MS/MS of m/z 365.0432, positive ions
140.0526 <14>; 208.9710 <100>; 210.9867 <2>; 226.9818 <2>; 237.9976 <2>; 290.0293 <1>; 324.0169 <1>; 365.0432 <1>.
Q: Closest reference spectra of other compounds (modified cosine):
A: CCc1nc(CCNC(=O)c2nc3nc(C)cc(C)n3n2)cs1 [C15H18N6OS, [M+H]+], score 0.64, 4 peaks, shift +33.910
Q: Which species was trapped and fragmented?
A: [M+H]+
Q: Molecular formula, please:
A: C15H17BrN4S
Q: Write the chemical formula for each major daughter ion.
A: 208.9710 C8H6BrN2+; 140.0526 C7H10NS+
Q: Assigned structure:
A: Cc1nc(C)c(CCNCc2cn3ccc(Br)cc3n2)s1
Q: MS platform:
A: Orbitrap ID-X
Q: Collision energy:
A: 30% (normalized)
